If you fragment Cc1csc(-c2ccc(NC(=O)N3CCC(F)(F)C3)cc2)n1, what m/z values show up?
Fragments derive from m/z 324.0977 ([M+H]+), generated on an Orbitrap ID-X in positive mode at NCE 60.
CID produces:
- above 30% of base peak: 73.0103 / 217.0430 [C11H9N2OS+]
- 5-30%: 44.9792 / 145.0394 [C8H5N2O+]
